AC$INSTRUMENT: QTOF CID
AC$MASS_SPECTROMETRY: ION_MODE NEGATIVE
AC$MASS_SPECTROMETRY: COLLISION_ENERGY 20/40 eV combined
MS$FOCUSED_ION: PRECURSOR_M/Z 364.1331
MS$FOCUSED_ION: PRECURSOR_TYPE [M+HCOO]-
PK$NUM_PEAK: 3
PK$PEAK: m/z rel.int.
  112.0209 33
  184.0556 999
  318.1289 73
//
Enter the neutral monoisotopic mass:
319.1354
What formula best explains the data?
C16H21N3O2S
Interpreted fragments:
318.1289 C16H20N3O2S-, 184.0556 C7H10N3OS-
Can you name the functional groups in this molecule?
alcohol, urea, benzene ring, thiazole
Resolved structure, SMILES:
Cc1nc(CNC(=O)NC(CO)Cc2ccccc2)sc1C
